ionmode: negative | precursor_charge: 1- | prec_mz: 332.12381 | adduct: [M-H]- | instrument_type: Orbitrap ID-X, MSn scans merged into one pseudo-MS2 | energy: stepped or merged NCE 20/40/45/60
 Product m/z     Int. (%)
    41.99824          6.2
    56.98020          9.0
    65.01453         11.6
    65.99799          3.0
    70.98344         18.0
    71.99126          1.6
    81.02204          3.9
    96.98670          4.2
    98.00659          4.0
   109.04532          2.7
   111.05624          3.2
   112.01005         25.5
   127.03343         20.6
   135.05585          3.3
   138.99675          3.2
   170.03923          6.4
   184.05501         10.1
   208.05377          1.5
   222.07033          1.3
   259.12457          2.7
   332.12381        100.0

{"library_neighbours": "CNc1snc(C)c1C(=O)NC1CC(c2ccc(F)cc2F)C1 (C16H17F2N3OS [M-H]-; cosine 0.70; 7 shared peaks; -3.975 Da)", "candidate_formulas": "C17H20FN3OS (-0.1 ppm), C15H22F2NO3P (+1.7 ppm), C11H23Cl2F2N5 (+3.7 ppm), C12H20F5N3S (+3.8 ppm); 23 CHNOPSFCl formulas within 5 ppm", "formula": "C17H20FN3OS", "fragments": "184.05501 C7H10N3OS-, 170.03923 C6H8N3OS-, 138.99675 C5H3N2OS-, 127.03343 C5H7N2S-, 112.01005 C4H4N2S-, 98.00659 C4H4NS-, 81.02204 C4H3NO-, 41.99824 CNO-", "diagnostic_ions": "41.99824 = cyanate", "groups": "amide, benzene ring, pyrrolidine, aryl fluoride", "smiles": "c1cc(F)ccc1CC1CCN(C(=O)c2c(C)nsc2NC)C1"}
